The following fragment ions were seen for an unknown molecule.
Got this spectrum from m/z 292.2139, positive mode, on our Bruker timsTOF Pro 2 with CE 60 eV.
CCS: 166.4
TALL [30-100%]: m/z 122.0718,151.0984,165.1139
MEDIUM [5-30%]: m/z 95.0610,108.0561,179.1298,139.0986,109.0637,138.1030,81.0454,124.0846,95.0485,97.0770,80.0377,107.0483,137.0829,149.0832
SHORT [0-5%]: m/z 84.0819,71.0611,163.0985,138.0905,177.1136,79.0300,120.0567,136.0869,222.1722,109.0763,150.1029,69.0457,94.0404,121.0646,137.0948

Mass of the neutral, [M+H]+ basis: 292.2139 - 1.0073 = 291.2066 Da
At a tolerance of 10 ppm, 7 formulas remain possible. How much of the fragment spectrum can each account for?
C15H25N5O +2.4 ppm, 98%
C13H30N3O2P -3.2 ppm, 45%
C14H30ClN3O -3.8 ppm, 39%
C14H29NO5 +7.0 ppm, 32%
The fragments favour C15H25N5O (+2.4 ppm; RDBE 6).
Working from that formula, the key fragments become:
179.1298 C9H15N4+, loss of C6H11NO
165.1139 C8H13N4+, loss of C7H13NO
151.0984 C7H11N4+, loss of C8H15NO
139.0986 C6H11N4+, loss of C9H15NO
122.0718 C6H8N3+, loss of C9H18N2O
108.0561 C5H6N3+, loss of C10H20N2O
95.0610 C5H7N2+, loss of C10H19N3O
Observed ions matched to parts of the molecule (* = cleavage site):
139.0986 *N(*)c1ccnc(N(C)C)n1
122.0718 *c1ccnc(N(C)C)n1
95.0610 *N1CCCN(*)CC1
Match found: C15H25N5O / c1cc(N2CCCN(C(=O)C(C)C)CC2)nc(N(C)C)n1
